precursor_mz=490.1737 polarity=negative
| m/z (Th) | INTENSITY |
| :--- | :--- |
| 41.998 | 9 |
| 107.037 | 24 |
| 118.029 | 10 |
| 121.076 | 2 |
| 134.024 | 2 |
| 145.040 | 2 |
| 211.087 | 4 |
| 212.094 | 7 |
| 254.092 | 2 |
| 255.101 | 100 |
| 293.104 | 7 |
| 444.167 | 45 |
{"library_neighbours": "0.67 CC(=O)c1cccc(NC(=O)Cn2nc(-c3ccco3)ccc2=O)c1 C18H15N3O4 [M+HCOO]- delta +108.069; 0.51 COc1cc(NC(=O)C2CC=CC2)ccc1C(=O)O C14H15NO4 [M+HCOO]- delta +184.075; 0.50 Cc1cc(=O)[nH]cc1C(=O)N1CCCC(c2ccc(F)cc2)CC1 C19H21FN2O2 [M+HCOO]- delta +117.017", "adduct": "[M+HCOO]-", "formula": "C24H23N5O4", "precursor_ion": "C25H24N5O6-", "smiles": "COc1ccc(-c2nnc(COc3ccc(NC(=O)c4n[nH]c5c4CCCC5)cc3)o2)cc1", "instrument": "Orbitrap ID-X", "collision_energy": "stepped or merged NCE 15/20/60"}
